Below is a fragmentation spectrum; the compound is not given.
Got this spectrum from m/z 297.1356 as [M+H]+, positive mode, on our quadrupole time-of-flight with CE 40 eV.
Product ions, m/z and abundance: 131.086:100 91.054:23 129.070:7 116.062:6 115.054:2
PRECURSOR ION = C16H17N4O2+
FORMULA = C16H16N4O2
RDBE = 11
GROUPS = benzene ring
SMILES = Cc1nc(Cc2noc(C3CCCc4ccccc43)n2)no1
